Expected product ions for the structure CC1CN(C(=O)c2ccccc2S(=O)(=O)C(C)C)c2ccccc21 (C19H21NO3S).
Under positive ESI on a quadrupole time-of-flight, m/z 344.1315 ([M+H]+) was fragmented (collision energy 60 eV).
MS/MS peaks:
76.031[27] (C6H4+),85.011[10],92.026[4],94.995[3] (C5H3S+),97.011[25] (C5H5S+),104.026[100] (C7H4O+),113.006[18] (C5H5OS+),117.057[3] (C8H7N+),120.021[9],121.029[14],122.990[4] (C6H3OS+),125.006[5] (C6H5OS+),141.001[10] (C6H5O2S+),151.993[14] (C7H4O2S+),168.996[79] (C7H5O3S+),170.994[5]
CCS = 175.0
